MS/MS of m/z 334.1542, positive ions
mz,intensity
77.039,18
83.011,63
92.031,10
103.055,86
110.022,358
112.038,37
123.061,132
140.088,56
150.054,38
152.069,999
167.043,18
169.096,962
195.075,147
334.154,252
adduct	[M+H]+
neutral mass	333.1464
formula	C15H19F4N3O
fragments	169.096 C6H12F3N2+; 152.069 C6H9F3N+; 110.022 C3H3F3N+
smiles	O=C(NCCc1ccccc1F)NC1CCN(CC(F)(F)F)C1
name	1-[2-(2-fluorophenyl)ethyl]-3-[1-(2,2,2-trifluoroethyl)pyrrolidin-3-yl]urea
instrument	Bruker timsTOF Pro 2
collision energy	stepped 20/40/60 eV
ccs	167.1
